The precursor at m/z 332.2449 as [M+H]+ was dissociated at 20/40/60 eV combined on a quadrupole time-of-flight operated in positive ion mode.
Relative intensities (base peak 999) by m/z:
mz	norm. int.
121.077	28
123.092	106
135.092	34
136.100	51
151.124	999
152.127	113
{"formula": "C18H29N5O", "groups": "secondary amine, imidazole, pyrazole", "smiles": "CCc1nn(C)c(CC)c1CNC1CCCOC1c1nccn1C"}
